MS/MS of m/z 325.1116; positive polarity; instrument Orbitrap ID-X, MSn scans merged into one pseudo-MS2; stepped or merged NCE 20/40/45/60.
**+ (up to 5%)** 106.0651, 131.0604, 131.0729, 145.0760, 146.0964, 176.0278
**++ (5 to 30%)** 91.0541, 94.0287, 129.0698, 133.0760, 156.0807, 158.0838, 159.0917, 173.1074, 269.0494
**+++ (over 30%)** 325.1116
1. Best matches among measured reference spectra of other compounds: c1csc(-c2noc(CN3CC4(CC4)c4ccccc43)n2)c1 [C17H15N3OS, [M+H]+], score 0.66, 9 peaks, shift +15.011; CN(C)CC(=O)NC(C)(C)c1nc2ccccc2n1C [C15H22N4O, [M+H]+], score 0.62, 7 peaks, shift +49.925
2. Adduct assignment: [M+H]+
3. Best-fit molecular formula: C17H16N4OS
4. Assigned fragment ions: 269.0494 C13H9N4OS+
5. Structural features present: benzene ring; furan
6. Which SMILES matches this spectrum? CC(C)(C)c1ccc(-c2nn3c(-c4ccco4)nnc3s2)cc1
7. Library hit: 6-(4-tert-butylphenyl)-3-(2-furyl)[1,2,4]triazolo[3,4-b][1,3,4]thiadiazole
